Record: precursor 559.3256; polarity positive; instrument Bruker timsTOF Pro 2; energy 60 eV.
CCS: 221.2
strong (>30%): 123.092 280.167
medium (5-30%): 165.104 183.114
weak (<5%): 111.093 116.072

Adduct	[2M+H]+
Neutral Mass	279.1583
Formula	C14H21N3O3
Smiles	C1CC1N(CC(=O)O)C(=O)CCc1c(C)nn(C)c1C
Name	2-[N-cyclopropyl-3-(1,3,5-trimethyl-1H-pyrazol-4-yl)propanamido]acetic acid
